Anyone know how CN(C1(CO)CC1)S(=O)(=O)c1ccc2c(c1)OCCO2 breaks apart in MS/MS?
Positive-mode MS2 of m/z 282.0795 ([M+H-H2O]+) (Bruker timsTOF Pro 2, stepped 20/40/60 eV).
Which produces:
(77.039,5%) C6H5+|(79.019,3%) C5H3O+|(107.014,81%) C6H3O2+
(135.045,82%) C8H7O2+|(151.040,15%)|(199.007,100%) C8H7O4S+
(282.080,36%) C13H16NO4S+
